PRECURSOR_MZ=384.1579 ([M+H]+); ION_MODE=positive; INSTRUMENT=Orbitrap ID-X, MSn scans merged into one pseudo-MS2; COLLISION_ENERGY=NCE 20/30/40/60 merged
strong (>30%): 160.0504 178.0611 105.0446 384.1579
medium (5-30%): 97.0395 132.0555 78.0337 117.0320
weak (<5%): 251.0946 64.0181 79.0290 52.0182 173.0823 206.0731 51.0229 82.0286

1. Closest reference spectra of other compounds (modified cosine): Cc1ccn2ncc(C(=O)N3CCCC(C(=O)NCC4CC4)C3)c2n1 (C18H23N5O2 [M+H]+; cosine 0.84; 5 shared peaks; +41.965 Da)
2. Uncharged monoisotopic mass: 383.1513
3. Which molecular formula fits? C20H22ClN5O
4. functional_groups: amide, aniline nitrogen, benzene ring, pyrrolidine, pyrazole, pyrimidine, aryl chloride
5. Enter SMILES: Cc1ccc(Cl)cc1N1CCC(CNC(=O)c2c(C)nn3cccnc23)C1
